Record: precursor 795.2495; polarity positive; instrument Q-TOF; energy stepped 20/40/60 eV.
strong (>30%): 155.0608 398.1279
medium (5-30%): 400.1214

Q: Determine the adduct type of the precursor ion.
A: [2M+H]+
Q: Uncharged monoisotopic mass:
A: 397.1209
Q: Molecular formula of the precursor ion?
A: C38H39N10O6S2+
Q: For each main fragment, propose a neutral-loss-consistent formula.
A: 398.1279 C19H20N5O3S+; 155.0608 C10H7N2+
Q: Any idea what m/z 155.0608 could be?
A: C10H7N2+
Q: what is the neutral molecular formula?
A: C19H19N5O3S
Q: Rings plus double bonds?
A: 13
Q: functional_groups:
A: nitrile; sulfonamide; pyridine; pyrimidine
Q: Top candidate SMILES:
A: CCS(=O)(=O)N1CCc2c(ncn(Cc3cn4ccccc4c3C#N)c2=O)C1
